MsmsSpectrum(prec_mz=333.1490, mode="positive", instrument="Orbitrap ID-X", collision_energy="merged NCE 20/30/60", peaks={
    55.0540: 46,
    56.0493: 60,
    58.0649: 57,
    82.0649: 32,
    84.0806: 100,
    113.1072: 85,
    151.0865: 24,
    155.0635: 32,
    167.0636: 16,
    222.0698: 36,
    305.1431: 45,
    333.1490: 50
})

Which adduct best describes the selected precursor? [M+H]+. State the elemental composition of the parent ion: C15H21N6OS+. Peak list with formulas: 84.0806 C5H10N+, 58.0649 C3H8N+, 56.0493 C3H6N+. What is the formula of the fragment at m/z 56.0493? C3H6N+. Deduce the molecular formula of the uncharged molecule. C15H20N6OS. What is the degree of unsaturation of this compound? 9. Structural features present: amide; secondary amine; piperidine; thiazole. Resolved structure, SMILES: O=C(Nc1nc2c(s1)CCCC2)c1cn(C2CCNCC2)nn1.
